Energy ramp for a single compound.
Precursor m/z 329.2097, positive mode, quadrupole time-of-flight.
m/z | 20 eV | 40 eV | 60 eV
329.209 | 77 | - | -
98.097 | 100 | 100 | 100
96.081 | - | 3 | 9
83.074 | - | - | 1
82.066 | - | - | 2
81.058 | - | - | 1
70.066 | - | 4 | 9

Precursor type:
[M+H]+
For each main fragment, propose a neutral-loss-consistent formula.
98.097 C6H12N+
Deduce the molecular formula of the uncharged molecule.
C17H24N6O
Elucidated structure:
CN1CCCC(N2CCN(c3nccc4c(=O)[nH]cnc34)CC2)C1
